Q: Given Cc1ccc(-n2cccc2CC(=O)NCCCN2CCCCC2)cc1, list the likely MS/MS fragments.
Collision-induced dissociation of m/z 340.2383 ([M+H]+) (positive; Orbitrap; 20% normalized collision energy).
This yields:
170.0964 2
198.0910 7
255.1487 22
340.2379 100
